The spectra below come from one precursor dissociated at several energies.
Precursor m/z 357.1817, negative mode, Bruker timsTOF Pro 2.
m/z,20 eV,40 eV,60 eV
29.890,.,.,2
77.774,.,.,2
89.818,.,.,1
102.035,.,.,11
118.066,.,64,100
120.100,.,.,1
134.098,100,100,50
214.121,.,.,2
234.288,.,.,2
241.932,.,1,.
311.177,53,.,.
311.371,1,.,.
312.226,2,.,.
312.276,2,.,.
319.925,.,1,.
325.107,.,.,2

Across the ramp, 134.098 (C9H12N-) is the base peak at the low end and 118.066 (C8H8N-) at the high end.
Adduct:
[M+HCOO]-
Which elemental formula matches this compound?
C19H24N2O2
Predicted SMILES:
COc1ccc(CCNC(=O)C(c2ccncc2)C(C)C)cc1
